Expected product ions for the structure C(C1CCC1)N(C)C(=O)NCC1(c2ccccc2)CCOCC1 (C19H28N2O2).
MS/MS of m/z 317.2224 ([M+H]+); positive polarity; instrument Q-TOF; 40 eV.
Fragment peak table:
peaks = [(69.070,62,"C5H9+"),(91.055,68,"C7H7+"),(100.112,54,"C6H14N+"),(115.055,8,"C9H7+"),(126.092,8,"C7H12NO+"),(128.062,11,"C10H8+"),(129.070,100,"C10H9+"),(131.086,26,"C10H11+"),(142.078,11,"C11H10+"),(143.119,29,"C7H15N2O+"),(157.101,20,"C12H13+"),(218.118,16,"C13H16NO2+")]
